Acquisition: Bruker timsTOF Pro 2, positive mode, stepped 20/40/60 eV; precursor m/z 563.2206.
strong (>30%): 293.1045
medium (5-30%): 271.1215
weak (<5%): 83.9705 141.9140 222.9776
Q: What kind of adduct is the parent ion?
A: [2M+Na]+
Q: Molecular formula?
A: C11H18N4O2S
Q: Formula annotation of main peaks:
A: 293.1045 C11H18N4NaO2S+
